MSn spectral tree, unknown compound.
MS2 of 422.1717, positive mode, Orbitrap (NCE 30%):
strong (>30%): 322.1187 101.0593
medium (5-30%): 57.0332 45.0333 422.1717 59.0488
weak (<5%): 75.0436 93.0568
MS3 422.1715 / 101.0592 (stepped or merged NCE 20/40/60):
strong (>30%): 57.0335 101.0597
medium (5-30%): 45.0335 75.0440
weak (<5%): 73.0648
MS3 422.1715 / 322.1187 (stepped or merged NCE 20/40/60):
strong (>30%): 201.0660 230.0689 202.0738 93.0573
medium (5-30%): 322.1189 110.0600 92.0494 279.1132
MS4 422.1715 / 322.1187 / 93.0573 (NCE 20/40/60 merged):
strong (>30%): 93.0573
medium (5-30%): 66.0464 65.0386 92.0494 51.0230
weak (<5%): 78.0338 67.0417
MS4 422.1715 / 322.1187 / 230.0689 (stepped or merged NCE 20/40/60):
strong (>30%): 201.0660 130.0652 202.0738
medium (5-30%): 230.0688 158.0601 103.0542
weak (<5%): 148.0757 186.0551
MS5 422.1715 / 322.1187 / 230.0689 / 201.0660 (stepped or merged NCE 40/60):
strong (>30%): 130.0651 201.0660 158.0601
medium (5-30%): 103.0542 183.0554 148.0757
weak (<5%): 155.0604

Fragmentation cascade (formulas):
C23H24N3O5+, minus C18H15N3O3 gives C5H9O2+
C23H24N3O5+, minus C5H8O2 gives C18H16N3O3+, minus C12H9N2O3 gives C6H7N+
C23H24N3O5+, minus C5H8O2 gives C18H16N3O3+, minus C6H6N gives C12H10N2O3+, minus CHO gives C11H9N2O2+
Q: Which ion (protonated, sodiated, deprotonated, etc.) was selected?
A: [M+H]+
Q: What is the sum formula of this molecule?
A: C23H23N3O5
Q: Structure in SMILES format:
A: c1(OCc2ccccn2)ccc2c(c1)CCn1c-2cc(OCC2COCCO2)nc1=O
Q: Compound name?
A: GPR84 antagonist 8
